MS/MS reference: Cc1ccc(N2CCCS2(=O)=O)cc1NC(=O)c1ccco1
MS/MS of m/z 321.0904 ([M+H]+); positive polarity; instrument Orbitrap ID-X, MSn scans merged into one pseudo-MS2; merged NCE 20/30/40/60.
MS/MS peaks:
HIGH (>30%) | 95.013 [C5H3O2+], 229.097 [C13H13N2O2+], 253.064 [C11H13N2O3S+], 321.091 [C15H17N2O4S+]
MID (5-30%) | 91.054 [C7H7+], 118.065 [C8H8N+], 136.076 [C8H10NO+], 144.081 [C10H10N+], 159.092 [C10H11N2+], 161.071 [C9H9N2O+], 210.058 [C10H12NO2S+], 255.113 [C15H15N2O2+]
